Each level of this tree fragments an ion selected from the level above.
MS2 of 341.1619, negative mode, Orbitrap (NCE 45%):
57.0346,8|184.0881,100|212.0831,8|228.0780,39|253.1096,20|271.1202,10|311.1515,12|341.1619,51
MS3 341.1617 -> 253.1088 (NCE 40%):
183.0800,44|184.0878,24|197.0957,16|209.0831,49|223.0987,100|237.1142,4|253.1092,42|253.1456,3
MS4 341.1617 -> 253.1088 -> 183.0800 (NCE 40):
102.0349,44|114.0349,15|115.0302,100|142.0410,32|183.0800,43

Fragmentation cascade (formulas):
C18H21N4O3- -(C4H8O2)-> C14H13N4O- -(C3H4NO)-> C11H9N3-
ADDUCT: [M-H]-
FORMULA: C18H22N4O3
SMILES: O=C(c1ccc(-c2n[nH]c(C3CC3)n2)cc1)N1CCOCC1CCO
